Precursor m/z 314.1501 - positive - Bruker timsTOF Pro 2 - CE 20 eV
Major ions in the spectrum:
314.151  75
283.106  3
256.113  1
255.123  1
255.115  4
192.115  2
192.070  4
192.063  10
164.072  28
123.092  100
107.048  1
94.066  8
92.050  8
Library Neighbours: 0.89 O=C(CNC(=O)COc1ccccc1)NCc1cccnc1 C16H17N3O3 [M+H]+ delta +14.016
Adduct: [M+H]+
Neutral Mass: 313.1426
Formula: C17H19N3O3
Precursor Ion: C17H20N3O3+
Fragments: 164.072 C9H10NO2+; 123.092 C7H11N2+; 94.066 C6H8N+; 92.050 C6H6N+
Smiles: c1cccc(OCC(=O)NCC(=O)N(C)Cc2cccnc2)c1
Name: N-({methyl[(pyridin-3-yl)methyl]carbamoyl}methyl)-2-phenoxyacetamide
